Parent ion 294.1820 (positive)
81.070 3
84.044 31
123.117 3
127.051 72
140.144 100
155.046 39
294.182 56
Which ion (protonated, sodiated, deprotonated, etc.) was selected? [M+H]+
Elemental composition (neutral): C15H23N3O3
Parent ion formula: C15H24N3O3+
Assigned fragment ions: 155.046 C6H7N2O3+; 140.144 C9H18N+; 127.051 C5H7N2O2+; 84.044 C4H6NO+
Functional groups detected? amide, imide, urea, pyrrolidine
Deduced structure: O=C1CCN(CC(=O)N2CC(C)(C)C3CCCC32)C(=O)N1
Which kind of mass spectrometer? Bruker timsTOF Pro 2
Which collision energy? 20/40/60 eV combined
CCS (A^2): 168.8
